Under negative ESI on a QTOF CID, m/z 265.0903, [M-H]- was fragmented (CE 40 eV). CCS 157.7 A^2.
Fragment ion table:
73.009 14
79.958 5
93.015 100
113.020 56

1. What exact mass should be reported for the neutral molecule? 266.0979
2. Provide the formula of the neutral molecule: C12H12F2N4O
3. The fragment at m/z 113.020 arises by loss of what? C6H8N4O
4. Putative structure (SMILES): c1cc(F)cc(C(=O)NCc2nncn2CC)c1F
5. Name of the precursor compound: N-[(4-ethyl-4H-1,2,4-triazol-3-yl)methyl]-2,5-difluorobenzamide
